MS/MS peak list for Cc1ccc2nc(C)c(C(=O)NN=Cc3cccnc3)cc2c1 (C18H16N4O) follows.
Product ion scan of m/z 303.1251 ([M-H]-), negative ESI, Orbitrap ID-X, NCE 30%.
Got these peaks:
[41.998, 100] = CNO-
[118.029, 66]
[156.081, 59] = C11H10N-
[168.080, 6] = C12H10N-
[181.076, 82] = C12H9N2-
[199.086, 15] = C12H11N2O-
[233.107, 6]
[245.106, 4]
[247.122, 6]
[273.102, 13]
[275.117, 44]
[303.123, 93] = C18H15N4O-
